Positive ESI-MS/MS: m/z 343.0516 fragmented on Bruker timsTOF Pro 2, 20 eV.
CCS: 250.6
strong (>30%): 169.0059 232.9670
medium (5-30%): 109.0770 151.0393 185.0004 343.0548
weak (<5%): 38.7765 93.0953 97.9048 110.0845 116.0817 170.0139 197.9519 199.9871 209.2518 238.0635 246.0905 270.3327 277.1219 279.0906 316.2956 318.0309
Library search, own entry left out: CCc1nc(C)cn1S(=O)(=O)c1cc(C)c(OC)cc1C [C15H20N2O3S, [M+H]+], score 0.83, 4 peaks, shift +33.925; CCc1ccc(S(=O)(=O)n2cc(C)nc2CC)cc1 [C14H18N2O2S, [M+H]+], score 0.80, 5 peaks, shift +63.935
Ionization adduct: [M+H]+
Exact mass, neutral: 342.0441
Provide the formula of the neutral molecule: C14H15ClN2O4S
Annotate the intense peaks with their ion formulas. 232.9670 C8H6ClO4S+, 110.0845 C6H10N2+, 109.0770 C6H9N2+
Detected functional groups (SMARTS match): nitrile; sulfonamide; benzene ring; aryl chloride
Structure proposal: CC1(C)CC1(C#N)NS(=O)(=O)c1cc2c(cc1Cl)OCCO2
Name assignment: 7-chloro-N-(1-cyano-2,2-dimethylcyclopropyl)-2,3-dihydro-1,4-benzodioxine-6-sulfonamide
